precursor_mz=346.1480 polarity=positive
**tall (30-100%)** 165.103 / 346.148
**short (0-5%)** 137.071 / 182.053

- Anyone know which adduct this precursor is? [M+H]+
- Monoisotopic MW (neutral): 345.1401
- Formula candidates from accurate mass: C17H17F2N5O (+1.8 ppm), C17H25F2NS2 (+3.1 ppm), C10H20N9O3P (-5.6 ppm), C15H27Cl2F2NO (-8.8 ppm); 58 CHNOPSFCl formulas within 10 ppm
- Give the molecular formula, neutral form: C17H17F2N5O
- Ring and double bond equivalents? 11
- Canonical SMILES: Cn1ccnc1C1OCCCC1Nc1ncnc2cc(F)c(F)cc12
- Instrument: Bruker timsTOF Pro 2
- Which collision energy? 20 eV
- Collision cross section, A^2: 178.4
